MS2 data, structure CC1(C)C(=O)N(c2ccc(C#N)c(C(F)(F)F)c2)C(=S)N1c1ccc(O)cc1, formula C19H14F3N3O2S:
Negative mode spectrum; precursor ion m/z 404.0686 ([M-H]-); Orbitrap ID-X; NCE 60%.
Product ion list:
dominant (>30%): m/z 210.0274
intermediate (5-30%): m/z 118.0291, 57.9751
minor (<5%): m/z 133.0651, 41.9980
